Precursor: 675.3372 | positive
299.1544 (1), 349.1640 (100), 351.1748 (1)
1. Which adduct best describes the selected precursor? [2M+Na]+
2. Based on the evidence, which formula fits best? C18H22N4O2
3. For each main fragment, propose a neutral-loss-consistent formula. 349.1640 C18H22N4NaO2+
4. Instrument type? Bruker timsTOF Pro 2
5. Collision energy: 40 eV
6. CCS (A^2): 257.2
